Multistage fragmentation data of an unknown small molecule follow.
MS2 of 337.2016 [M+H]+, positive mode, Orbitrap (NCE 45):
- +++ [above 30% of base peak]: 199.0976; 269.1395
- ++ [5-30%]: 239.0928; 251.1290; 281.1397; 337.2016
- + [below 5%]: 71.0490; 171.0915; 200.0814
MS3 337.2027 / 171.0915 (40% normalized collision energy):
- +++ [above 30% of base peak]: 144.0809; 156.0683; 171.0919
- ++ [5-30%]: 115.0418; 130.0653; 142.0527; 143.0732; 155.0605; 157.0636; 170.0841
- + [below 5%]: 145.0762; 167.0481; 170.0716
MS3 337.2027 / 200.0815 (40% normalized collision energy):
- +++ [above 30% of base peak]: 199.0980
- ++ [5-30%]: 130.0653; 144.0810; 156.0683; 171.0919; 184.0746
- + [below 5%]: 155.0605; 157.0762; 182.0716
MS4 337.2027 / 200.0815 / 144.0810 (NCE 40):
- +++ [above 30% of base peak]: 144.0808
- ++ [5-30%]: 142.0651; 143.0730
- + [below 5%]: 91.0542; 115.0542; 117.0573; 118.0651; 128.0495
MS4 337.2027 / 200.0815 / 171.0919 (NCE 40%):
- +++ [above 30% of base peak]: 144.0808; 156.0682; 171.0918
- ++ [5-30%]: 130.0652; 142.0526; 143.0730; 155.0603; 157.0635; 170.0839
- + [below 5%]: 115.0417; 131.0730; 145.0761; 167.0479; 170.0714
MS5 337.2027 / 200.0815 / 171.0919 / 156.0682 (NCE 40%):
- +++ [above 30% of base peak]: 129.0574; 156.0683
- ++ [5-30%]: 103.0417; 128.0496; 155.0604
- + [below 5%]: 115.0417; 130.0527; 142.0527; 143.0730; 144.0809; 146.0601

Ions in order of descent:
C20H25N4O+, minus C9H14N2O gives C11H11N2+
Formula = C20H24N4O
Smiles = CCCc1nc(-c2cc3ccc(C)cc3nc2NC2CCCC2)no1
